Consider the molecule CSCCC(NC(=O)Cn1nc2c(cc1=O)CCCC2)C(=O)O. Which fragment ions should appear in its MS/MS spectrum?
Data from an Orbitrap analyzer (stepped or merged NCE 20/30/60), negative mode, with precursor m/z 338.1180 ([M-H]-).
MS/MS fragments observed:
mz: [41.9979, 46.9955, 109.0398, 120.0809, 126.0186, 134.0600, 135.0679, 136.0756, 148.0426, 149.0708, 159.0585, 163.0864, 174.0217, 191.0811, 290.1127, 338.1157]
RelativeIntensity: [0.09, 0.60, 0.03, 0.03, 0.06, 0.03, 0.03, 0.06, 0.53, 0.28, 0.10, 0.32, 0.09, 0.07, 0.07, 1.00]
ann: ["CNO-", "CH3S-", "C5H5N2O-", null, "C5H4NO3-", "C8H8NO-", "C8H9NO-", null, "C5H10NO2S-", "C8H9N2O-", null, "C9H11N2O-", "C6H8NO3S-", "C10H11N2O2-", "C14H16N3O4-", "C15H20N3O4S-"]
